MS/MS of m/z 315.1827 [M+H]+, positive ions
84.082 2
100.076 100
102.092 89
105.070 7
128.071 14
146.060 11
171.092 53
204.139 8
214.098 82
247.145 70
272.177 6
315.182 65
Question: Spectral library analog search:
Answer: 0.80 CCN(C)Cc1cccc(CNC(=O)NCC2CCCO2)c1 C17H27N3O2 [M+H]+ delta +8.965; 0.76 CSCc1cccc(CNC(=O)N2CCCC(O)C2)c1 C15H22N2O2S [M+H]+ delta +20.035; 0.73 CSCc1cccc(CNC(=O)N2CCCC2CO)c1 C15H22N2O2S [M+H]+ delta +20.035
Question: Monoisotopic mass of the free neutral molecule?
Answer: 314.1743
Question: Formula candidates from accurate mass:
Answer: C9H24ClFN8O (+2.7 ppm), C17H22N4O2 (+3.7 ppm), C13H28ClFN2O3 (-5.8 ppm), C14H28F2O3S (+8.6 ppm); 26 CHNOPSFCl formulas within 10 ppm
Question: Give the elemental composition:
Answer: C17H22N4O2
Question: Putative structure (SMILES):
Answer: CC1CN(C(=O)NCc2cccc(Cn3cccn3)c2)CCO1
Question: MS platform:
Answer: Bruker timsTOF Pro 2
Question: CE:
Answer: 20 eV
Question: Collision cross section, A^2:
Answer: 173.5
